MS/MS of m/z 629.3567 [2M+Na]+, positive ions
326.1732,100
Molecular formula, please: C18H25NO3
Determine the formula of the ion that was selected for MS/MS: C36H50N2NaO6+
MS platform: Bruker timsTOF Pro 2
Collision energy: 20 eV
Collision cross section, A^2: 238.0
